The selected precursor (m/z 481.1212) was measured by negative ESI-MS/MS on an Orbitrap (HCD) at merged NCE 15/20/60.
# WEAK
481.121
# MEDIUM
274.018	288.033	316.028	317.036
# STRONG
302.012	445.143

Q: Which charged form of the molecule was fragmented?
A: [M+Cl]-
Q: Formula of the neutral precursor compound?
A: C22H24ClFN4O3
Q: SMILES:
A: COc1cc2ncnc(Nc3ccc(F)c(Cl)c3)c2cc1OCCCN1CCOCC1
Q: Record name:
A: Gefitinib
